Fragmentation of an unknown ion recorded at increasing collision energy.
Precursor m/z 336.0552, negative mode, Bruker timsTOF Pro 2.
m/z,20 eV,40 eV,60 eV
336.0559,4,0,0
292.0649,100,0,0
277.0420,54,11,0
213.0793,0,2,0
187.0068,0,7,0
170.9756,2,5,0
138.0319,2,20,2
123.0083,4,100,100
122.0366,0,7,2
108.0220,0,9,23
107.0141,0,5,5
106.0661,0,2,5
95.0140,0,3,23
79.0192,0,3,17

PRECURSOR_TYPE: [M-H]-. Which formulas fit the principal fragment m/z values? 292.0649 C14H14NO4S-, 277.0420 C13H11NO4S-, 108.0220 C6H4O2-, 79.0192 C5H3O-. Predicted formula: C15H15NO6S. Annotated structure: COc1ccc(O)c(S(=O)(=O)Nc2cccc(CC(=O)O)c2)c1.
